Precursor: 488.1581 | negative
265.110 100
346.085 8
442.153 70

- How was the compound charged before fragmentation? [M+HCOO]-
- Formula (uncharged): C24H21N5O4
- Interpreted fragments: 442.153 C24H20N5O4-; 346.085 C19H12N3O4-; 265.110 C15H13N4O-
- Any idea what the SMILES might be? Cc1cc(C)n(-c2nc(-c3ccccc3)cc(=O)n2CC(=O)Nc2ccc3c(c2)OCO3)n1
- Instrument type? Orbitrap ID-X
- Which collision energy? NCE 15%
